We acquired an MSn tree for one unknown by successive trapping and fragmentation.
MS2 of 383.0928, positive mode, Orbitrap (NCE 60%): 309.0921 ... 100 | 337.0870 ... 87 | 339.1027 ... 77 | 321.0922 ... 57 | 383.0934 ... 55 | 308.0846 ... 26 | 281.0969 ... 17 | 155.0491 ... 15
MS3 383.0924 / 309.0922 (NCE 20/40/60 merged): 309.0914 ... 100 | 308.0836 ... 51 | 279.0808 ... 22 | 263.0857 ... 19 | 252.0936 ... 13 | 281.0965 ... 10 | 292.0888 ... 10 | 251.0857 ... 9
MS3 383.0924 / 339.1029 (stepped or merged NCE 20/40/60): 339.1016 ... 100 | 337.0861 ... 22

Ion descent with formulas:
C24H15O5+, minus C2H2O3 gives C22H13O2+
C24H15O5+, minus CO2 gives C23H15O3+
Fragmented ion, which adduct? [M+H]+. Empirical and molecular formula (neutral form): C24H14O5. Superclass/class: 1-benzopyrans. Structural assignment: O=C1OC2(c3ccc(O)cc3Oc3cc(O)ccc32)c2cccc3cccc1c23. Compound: Resorcinolnaphthalein.
